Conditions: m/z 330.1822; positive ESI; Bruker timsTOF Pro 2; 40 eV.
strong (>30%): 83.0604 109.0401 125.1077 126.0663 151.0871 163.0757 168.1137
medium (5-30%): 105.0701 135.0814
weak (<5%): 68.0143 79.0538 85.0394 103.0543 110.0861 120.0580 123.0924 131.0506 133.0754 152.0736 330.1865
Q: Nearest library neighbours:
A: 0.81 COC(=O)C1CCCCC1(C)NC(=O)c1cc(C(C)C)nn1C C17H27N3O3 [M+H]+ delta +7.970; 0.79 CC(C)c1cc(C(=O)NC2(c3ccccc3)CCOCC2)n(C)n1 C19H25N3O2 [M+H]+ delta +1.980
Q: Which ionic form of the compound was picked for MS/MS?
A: [M+H]+
Q: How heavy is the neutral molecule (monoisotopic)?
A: 329.1739
Q: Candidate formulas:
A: C18H23N3O3 (+3.0 ppm), C16H25F2N3S (+3.6 ppm), C18H23F4N (-5.3 ppm), C13H23F4N3O2 (+6.9 ppm); 34 CHNOPSFCl formulas within 10 ppm
Q: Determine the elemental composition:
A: C18H23N3O3
Q: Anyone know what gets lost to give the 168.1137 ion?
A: C10H10O2
Q: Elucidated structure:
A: [nH]1nc(C)c(C(=O)NC2CCOc3cc(OC)ccc32)c1C(C)C
